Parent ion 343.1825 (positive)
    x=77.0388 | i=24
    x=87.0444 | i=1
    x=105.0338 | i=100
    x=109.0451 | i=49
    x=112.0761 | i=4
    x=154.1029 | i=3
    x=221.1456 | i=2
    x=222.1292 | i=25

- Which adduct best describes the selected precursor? [M+H]+
- Neutral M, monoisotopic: 342.1744
- what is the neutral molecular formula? C20H23FN2O2
- Any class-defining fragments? 109.0451 = fluorobenzyl; 105.0338 = benzoyl; 77.0388 = phenyl
- Structure, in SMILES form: CCN(Cc1cccc(F)c1)C(=O)CCCNC(=O)c1ccccc1
- Instrument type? Bruker timsTOF Pro 2
- Collision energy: 40 eV
- Collision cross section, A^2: 185.8
